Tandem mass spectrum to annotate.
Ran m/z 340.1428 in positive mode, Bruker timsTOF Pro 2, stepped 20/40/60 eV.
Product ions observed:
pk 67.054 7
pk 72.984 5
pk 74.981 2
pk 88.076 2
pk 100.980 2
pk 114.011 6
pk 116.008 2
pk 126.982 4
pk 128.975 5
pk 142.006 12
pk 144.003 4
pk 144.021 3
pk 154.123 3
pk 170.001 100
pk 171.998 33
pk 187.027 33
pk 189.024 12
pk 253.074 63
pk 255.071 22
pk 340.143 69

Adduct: [M+H]+
Precursor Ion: C16H23ClN3O3+
Formula: C16H22ClN3O3
Rdbe: 7
Groups: amide, alcohol, methoxy, tertiary amine, pyridine, pyrrolidine, aryl chloride
Smiles: COc1ncc(C(=O)NC2CCCC2N2CCC(O)C2)cc1Cl
